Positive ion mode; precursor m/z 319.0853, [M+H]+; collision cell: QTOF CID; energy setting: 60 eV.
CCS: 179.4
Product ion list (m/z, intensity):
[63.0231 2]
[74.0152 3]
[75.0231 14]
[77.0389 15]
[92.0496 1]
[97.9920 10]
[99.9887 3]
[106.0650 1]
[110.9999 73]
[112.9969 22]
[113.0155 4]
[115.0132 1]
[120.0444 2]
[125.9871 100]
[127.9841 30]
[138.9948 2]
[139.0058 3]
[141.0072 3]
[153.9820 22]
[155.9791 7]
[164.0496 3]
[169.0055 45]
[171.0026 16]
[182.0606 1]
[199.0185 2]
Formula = C16H15ClN2O3
Smiles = CNC(=O)c1cccc(NC(=O)c2cc(Cl)ccc2OC)c1
